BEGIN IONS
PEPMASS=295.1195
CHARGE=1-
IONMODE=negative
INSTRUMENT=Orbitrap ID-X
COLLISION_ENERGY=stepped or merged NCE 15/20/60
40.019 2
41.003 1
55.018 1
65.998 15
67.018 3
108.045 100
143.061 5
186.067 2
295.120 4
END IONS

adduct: [M-H]-
precursor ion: C16H15N4O2-
formula: C16H16N4O2
groups: amide; benzene ring; imidazole
smiles: CC(NC(=O)c1cc(C2CC2)on1)c1nc2ccccc2[nH]1
